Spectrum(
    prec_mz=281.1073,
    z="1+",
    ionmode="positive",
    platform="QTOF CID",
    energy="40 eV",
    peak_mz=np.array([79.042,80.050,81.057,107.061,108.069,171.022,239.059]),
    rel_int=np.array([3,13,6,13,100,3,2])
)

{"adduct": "[M+H]+", "precursor_ion": "C12H17N4O2S+", "fragments": "108.069 C6H8N2+; 107.061 C6H7N2+; 80.050 C5H6N+; 79.042 C5H5N+", "formula": "C12H16N4O2S", "rdbe": "7", "smiles": "c1(S(=O)(=O)Nc2cnccc2C)cnn(C(C)C)c1"}
